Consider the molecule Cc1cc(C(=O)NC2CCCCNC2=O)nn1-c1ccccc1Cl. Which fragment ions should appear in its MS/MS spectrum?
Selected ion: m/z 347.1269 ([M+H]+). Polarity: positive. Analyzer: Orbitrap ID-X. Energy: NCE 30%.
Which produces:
ms2 <- data.frame(mass = c(84.0804, 112.0753, 218.0478, 219.0321, 236.0597, 237.0425, 301.1219, 329.1167, 347.1268),
  abundance = c(100, 14, 15, 4, 4, 76, 9, 13, 3))
